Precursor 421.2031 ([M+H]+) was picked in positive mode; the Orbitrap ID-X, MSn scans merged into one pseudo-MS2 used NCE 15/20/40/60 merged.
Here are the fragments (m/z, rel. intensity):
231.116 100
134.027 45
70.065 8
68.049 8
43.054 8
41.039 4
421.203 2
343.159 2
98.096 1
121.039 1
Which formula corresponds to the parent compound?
C19H28N6O3S
Please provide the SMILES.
C1CC(COc2cc(-n3nc(C)cc3C)ncn2)CCN1S(=O)(=O)N1CCCC1
